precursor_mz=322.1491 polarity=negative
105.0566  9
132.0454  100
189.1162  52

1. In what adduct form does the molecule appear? [M-H]-
2. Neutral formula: C17H25NO3S
3. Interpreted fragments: 189.1162 C12H15NO-, 132.0454 C8H6NO-
4. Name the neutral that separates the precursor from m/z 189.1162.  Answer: C5H9O2S
5. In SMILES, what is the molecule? c1ccc(NC(=O)C(C)(C)C)cc1CS(=O)C1CCOCC1
6. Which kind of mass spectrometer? Bruker timsTOF Pro 2
7. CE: 60 eV
8. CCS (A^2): 178.2
